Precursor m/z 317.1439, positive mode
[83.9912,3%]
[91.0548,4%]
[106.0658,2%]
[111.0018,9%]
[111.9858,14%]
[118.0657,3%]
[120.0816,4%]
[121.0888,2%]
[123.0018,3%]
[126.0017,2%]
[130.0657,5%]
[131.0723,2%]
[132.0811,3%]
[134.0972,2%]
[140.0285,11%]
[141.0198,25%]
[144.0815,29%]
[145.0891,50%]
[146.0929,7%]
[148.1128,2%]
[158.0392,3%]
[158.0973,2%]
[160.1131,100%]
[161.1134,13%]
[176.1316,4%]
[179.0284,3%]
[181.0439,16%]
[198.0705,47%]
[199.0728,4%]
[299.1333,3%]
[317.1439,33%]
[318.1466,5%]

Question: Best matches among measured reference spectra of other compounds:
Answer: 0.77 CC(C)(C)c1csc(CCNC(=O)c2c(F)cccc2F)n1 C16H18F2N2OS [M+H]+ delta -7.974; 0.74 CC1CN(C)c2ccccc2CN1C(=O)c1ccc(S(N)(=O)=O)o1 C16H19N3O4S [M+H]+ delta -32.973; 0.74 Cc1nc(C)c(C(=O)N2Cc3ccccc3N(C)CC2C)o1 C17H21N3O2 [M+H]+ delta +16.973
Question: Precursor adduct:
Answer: [M+H]+
Question: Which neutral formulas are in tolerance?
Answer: C16H20N4OS (+2.7 ppm), C14H22FN2O3P (+4.5 ppm), C13H18F2N4O3 (+6.1 ppm), C11H26FN2O3PS (-6.2 ppm), C20H22ClF (-8.8 ppm); 42 CHNOPSFCl formulas within 10 ppm
Question: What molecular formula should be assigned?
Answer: C16H20N4OS
Question: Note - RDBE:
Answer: 9
Question: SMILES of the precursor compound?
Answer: CC1CN(C)c2ccccc2CN1C(=O)c1csc(CN)n1
Question: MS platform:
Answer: Bruker timsTOF Pro 2
Question: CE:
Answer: stepped 20/40/60 eV
Question: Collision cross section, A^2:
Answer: 171.0
